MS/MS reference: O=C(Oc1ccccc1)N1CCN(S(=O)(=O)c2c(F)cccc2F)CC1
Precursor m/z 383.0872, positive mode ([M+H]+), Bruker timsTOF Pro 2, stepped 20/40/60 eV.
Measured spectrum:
major, >30%	289.046 176.982
moderate, 5-30%	127.053 112.062
minor, <5%	141.026
Ion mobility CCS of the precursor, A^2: 179.8
